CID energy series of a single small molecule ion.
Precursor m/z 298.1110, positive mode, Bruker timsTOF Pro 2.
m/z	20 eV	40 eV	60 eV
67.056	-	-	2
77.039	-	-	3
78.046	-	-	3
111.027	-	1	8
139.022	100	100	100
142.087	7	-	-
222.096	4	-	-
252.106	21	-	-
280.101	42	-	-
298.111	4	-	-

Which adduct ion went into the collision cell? [M+H]+. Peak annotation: 280.101 C14H18NO3S+, 252.106 C13H18NO2S+, 139.022 C7H7OS+. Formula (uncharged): C14H19NO4S. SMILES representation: Cc1cc(C(=O)NCC2(C(=O)O)CCOCC2)sc1C.
